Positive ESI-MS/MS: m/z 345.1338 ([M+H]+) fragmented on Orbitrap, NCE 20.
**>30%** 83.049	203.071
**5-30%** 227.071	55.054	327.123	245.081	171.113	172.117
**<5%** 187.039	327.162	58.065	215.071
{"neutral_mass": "344.1260", "precursor_ion": "C19H21O6+", "fragments": "327.123 C19H19O5+; 245.081 C14H13O4+; 227.071 C14H11O3+; 203.071 C12H11O3+; 187.039 C11H7O3+; 83.049 C5H7O+; 55.054 C4H7+", "neutral_losses": "H2O (water) to 327.123", "formula": "C19H20O6", "rdbe": "10", "class": "Pyranocoumarins", "np_class": "Shikimates and Phenylpropanoids > Coumarins > Pyranocoumarins", "groups": "ester, alcohol, benzene ring", "smiles": "CC=C(C)C(=O)OC1c2c(ccc3ccc(=O)oc23)OC(C)(C)C1O", "name": "Qianhucoumarin A", "main_family": "Apiaceae"}
